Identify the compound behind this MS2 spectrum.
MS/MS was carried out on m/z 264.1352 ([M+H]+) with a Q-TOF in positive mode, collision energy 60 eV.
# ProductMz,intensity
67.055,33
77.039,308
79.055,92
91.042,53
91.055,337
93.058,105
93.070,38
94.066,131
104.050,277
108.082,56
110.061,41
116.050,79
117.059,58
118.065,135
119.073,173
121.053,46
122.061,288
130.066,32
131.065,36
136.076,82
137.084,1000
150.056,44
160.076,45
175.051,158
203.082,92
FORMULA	C13H17N3O3
RDBE	7
SMILES	CC(C)c1cc(C(=O)NC2(C(N)=O)CC2)cc(O)n1
NAME	N-(1-carbamoylcyclopropyl)-2-hydroxy-6-(propan-2-yl)pyridine-4-carboxamide
